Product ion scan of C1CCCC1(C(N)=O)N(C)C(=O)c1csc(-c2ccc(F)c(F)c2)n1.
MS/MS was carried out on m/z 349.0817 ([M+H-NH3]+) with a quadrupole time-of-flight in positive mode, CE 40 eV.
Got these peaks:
idx,m/z (Th),Height,Ion
1,321.087,2,C16H15F2N2OS+
2,242.009,9,
3,223.998,100,C10H4F2NOS+
4,196.004,14,C9H4F2NS+
5,152.032,4,
Collision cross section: 177.8
